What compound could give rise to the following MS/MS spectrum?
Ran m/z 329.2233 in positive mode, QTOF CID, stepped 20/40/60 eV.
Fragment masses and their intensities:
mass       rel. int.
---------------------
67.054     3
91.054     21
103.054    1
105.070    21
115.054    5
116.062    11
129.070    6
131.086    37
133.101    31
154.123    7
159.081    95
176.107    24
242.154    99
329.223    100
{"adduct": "[M+H]+", "formula": "C20H28N2O2", "smiles": "Cc1ccc(C(=O)NC2CCCC2N2CCC(O)C2)c2c1CCC2"}
